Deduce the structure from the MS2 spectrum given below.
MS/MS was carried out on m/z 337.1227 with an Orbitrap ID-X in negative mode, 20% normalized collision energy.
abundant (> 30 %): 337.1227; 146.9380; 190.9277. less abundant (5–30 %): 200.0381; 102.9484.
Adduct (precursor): [M-H]-
Fragment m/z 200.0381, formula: C8H10NO3S-
Molecular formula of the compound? C16H22N2O4S
SMILES: COc1ccc(S(=O)(=O)NCCC(O)c2cccn2C)c(C)c1
